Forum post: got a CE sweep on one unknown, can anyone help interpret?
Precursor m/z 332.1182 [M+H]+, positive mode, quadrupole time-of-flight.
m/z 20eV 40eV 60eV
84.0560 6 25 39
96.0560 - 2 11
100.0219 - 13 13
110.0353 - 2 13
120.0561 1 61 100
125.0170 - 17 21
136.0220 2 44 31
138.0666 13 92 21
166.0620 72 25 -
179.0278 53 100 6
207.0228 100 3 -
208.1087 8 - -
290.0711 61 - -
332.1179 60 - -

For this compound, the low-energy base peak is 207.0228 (C9H7N2O2S+) and the high-energy base peak is 120.0561 (C6H6N3+).
Which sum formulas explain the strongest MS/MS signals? 290.0711 C12H12N5O2S+; 207.0228 C9H7N2O2S+; 179.0278 C8H7N2OS+; 138.0666 C6H8N3O+; 125.0170 C5H5N2S+; 120.0561 C6H6N3+; 110.0353 C4H4N3O+; 96.0560 C4H6N3+. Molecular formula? C15H17N5O2S. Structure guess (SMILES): CC(C)n1nccc1NC(=O)CCc1nc(-c2ccsc2)no1.
